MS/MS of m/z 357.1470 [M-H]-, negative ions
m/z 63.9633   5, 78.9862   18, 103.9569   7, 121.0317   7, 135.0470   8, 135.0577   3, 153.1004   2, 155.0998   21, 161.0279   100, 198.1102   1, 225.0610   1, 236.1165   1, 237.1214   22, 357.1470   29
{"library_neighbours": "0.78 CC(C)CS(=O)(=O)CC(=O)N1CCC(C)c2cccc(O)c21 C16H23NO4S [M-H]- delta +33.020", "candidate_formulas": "C20H18N6O (+0.2 ppm), C14H25F3N2O3S (+1.3 ppm), C13H24F2N2O7 (-2.5 ppm), C10H24F2N8S2 (+2.6 ppm), C11H21F3N6O4 (-9.4 ppm); 71 CHNOPSFCl formulas within 10 ppm", "formula": "C14H25F3N2O3S", "rdbe": "2", "groups": "amide; sulfone; tertiary amine; piperazine; trifluoromethyl", "smiles": "CC1(C)CN(CC(F)(F)F)CCN1C(=O)CS(=O)(=O)C(C)(C)C", "instrument": "Bruker timsTOF Pro 2", "collision_energy": "40 eV", "ccs": "178.0"}
